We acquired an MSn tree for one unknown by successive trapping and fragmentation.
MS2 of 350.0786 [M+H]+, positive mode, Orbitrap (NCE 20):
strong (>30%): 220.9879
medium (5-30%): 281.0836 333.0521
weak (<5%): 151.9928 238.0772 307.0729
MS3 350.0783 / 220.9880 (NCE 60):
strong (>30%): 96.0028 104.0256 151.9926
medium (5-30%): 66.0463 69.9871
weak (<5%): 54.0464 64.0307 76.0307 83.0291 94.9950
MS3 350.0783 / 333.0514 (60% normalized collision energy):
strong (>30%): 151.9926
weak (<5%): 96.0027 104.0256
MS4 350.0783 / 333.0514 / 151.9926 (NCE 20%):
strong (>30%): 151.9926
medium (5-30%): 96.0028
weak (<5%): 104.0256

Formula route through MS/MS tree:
C13H15F3N3O3S+, minus C5H11N3O gives C8H4F3O2S+
C13H15F3N3O3S+, minus H3N gives C13H12F3N2O3S+, minus C6H8F3N2O gives C7H4O2S+
- Based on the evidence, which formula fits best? C13H14F3N3O3S
- Putative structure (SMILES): NC(=O)NC1CCN(C(=O)c2ccccc2[S+]([O-])C(F)(F)F)C1
